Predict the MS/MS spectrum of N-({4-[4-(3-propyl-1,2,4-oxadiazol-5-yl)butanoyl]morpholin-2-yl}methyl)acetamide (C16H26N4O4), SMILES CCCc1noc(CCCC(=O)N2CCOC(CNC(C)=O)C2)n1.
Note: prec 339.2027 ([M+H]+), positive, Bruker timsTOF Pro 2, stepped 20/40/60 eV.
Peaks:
85.076 | 160 "C4H9N2+"
86.060 | 55 "C4H8NO+"
96.045 | 25 "C5H6NO+"
97.029 | 22 "C5H5O2+"
98.060 | 30 "C5H8NO+"
100.076 | 108 "C5H10NO+"
111.056 | 72 "C5H7N2O+"
117.103 | 42 "C5H13N2O+"
139.051 | 344 "C6H7N2O2+"
139.086 | 23 "C7H11N2O+"
159.114 | 130 "C7H15N2O2+"
181.098 | 999 "C9H13N2O2+"
255.135 | 42
280.167 | 25 "C14H22N3O3+"
297.192 | 128 "C14H25N4O3+"
339.204 | 910 "C16H27N4O4+"
